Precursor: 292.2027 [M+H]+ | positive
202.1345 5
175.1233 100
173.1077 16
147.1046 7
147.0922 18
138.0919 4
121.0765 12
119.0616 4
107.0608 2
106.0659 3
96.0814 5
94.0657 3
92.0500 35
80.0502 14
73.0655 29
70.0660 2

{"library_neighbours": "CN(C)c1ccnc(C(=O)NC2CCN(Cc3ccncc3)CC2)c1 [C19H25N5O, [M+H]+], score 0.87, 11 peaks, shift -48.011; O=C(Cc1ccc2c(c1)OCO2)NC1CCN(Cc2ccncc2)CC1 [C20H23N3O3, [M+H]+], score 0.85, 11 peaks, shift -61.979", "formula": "C16H25N3O2", "smiles": "COC(C)(C)C(=O)NC1CCN(Cc2ccncc2)CC1", "instrument": "Bruker timsTOF Pro 2", "collision_energy": "40 eV", "ccs": "171.7"}
